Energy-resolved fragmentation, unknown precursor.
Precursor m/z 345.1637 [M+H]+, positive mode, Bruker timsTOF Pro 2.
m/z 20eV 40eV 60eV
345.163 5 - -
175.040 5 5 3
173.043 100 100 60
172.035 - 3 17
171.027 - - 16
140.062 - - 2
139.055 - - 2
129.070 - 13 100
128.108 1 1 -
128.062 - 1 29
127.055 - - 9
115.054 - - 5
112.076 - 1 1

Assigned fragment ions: 173.043 C11H9S+, 172.035 C11H8S+, 171.027 C11H7S+. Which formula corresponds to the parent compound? C19H24N2O2S. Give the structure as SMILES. CC1CN(CC(=O)NC(c2ccccc2)c2cccs2)CC(C)O1.
